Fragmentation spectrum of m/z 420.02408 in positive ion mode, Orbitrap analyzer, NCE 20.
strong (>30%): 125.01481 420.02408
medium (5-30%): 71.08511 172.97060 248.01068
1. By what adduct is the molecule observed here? [M+H]+
2. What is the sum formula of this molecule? C18H14ClN3O3S2
3. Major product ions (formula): 125.01481 C7H6Cl+
4. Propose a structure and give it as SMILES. O=C(Nc1nnc(SCc2ccccc2Cl)s1)C1COc2ccccc2O1
